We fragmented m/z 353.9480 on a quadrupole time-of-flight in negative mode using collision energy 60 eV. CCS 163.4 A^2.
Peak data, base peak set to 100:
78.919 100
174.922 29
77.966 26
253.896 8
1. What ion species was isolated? [M-H]-
2. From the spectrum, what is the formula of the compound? C10H14BrNO4S2
3. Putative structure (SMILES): Cc1cc(Br)c(S(=O)(=O)NC(C(=O)O)C(C)C)s1
